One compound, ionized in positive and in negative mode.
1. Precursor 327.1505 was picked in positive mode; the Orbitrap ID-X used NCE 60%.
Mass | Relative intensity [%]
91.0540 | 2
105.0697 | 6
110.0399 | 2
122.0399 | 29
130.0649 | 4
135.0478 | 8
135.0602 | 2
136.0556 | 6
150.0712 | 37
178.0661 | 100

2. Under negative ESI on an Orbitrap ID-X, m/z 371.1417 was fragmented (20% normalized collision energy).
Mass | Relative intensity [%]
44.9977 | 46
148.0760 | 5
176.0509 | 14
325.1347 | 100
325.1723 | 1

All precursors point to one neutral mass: 326.1432 from 327.1505 as [M+H]+; 326.1435 from 371.1417 as [M+HCOO]-.
Formula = C19H19FN2O2
Fragments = from the [M+H]+ precursor, 178.0661 C10H9FNO+; 150.0712 C9H9FN+; 136.0556 C8H7FN+; 135.0478 C8H6FN+; 122.0399 C7H5FN+
Smiles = O=C(CCc1ccccc1)NC1CC(=O)N(c2ccc(F)cc2)C1
